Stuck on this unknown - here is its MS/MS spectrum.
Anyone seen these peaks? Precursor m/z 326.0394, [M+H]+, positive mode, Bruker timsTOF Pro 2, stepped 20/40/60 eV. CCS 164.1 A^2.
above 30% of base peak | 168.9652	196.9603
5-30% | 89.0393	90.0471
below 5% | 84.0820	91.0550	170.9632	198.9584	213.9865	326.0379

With [M+H]+ as the ion type, we get M = 326.0394 - 1.0073 = 325.0321.
Elemental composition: C14H16BrNO3, +2.4 ppm, RDBE 7.
Identify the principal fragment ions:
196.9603 C8H6BrO+, loss of C6H11NO2
168.9652 C7H6Br+, loss of C7H11NO3
90.0471 C7H6+, loss of C7H11BrNO3
89.0393 C7H5+, loss of C7H12BrNO3
Rough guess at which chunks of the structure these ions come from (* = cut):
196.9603 *C(=O)c1cccc(Br)c1C
168.9652 *c1cccc(Br)c1C
90.0471 *c1cccc(*)c1C
89.0393 *c1cccc(*)c1C
It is 2-[(3-bromo-2-methylphenyl)formamido]-2-cyclopropylpropanoic acid, C14H16BrNO3; SMILES string Cc1c(Br)cccc1C(=O)NC(C)(C(=O)O)C1CC1.
